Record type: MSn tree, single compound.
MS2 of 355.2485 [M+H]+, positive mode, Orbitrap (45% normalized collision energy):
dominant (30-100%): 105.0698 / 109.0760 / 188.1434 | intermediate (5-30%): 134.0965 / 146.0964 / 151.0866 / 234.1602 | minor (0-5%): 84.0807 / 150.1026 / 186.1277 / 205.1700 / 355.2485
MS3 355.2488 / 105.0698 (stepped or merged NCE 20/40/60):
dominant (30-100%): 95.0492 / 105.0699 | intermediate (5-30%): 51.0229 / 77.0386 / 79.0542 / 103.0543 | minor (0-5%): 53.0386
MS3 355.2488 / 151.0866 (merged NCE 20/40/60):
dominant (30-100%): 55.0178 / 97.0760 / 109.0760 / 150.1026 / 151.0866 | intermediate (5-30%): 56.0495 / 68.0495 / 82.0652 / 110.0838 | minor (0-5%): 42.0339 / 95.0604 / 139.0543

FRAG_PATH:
C21H31N4O+, minus C13H22N4O gives C8H9+
C21H31N4O+, minus C13H20N2 gives C8H11N2O+
FORMULA	C21H30N4O
SMILES	C(Cc1cnn(C)c1C)C(=O)NC1CCN(CCc2ccccc2)CC1
